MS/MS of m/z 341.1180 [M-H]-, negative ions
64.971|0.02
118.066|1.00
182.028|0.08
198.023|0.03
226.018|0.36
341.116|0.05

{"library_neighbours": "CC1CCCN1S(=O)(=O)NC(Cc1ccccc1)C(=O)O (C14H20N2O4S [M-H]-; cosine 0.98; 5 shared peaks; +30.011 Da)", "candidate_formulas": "C15H22N2O5S (+1.0 ppm), C8H19F5N6OS (-2.5 ppm), C10H17F3N6O4 (-3.1 ppm); 74 CHNOPSFCl formulas within 10 ppm", "formula": "C15H22N2O5S", "fragments": "226.018 C9H8NO4S-, 182.028 C8H8NO2S-, 118.066 C8H8N-", "smiles": "c1cccc(CC(NS(=O)(=O)N2CCC(OC)CC2)C(=O)O)c1", "instrument": "Bruker timsTOF Pro 2", "collision_energy": "20 eV", "ccs": "180.6"}
